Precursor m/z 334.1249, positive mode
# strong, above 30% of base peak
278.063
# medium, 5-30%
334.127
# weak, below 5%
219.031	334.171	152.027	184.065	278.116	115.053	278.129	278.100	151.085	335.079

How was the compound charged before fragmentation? [M+Na]+
Monoisotopic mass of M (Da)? 311.1355
Candidate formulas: C16H22FNO2S (+0.5 ppm), C13H20F3NO4 (+4.0 ppm), C11H18ClN9 (-5.4 ppm); 26 CHNOPSFCl formulas within 10 ppm
Proposed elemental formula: C16H22FNO2S
Groups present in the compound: amide; benzene ring; aryl fluoride
Suggested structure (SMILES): C(=O)(NCCS(=O)C(C)(C)C)C1(c2ccc(F)cc2)CC1
Instrument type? Bruker timsTOF Pro 2
Collision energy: stepped 20/40/60 eV
CCS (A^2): 183.5
